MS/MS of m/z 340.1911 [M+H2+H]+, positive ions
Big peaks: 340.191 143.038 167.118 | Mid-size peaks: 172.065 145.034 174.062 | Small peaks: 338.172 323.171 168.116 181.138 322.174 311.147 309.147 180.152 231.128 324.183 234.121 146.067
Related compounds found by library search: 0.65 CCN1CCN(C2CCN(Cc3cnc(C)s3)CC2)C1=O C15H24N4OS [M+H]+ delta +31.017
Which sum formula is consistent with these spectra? C16H24ClN5O
Note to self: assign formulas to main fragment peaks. 172.065 C7H11ClN3+, 167.118 C9H15N2O+, 143.038 C6H8ClN2+
Elucidated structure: CCn1nccc1C1OCCC1CNCc1nn(C)c(C)c1Cl
What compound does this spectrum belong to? [(4-chloro-1,5-dimethyl-1H-pyrazol-3-yl)methyl]({[(2R,3S)-2-(1-ethyl-1H-pyrazol-5-yl)oxolan-3-yl]methyl})amine
Instrument: Bruker timsTOF Pro 2
Energy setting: 20 eV
Collision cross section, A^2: 177.4
